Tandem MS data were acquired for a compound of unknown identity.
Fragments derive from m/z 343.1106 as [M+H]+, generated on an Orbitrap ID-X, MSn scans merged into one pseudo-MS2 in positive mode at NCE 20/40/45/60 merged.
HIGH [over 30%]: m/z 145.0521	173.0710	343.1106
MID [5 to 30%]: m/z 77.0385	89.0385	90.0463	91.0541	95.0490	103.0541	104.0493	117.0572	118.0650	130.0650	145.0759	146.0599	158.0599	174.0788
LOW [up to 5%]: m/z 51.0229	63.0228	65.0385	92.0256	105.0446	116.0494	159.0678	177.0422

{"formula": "C18H18N2O3S", "smiles": "Cc1ccc(S(=O)(=O)NCc2cncc(-c3ccco3)c2)cc1C"}
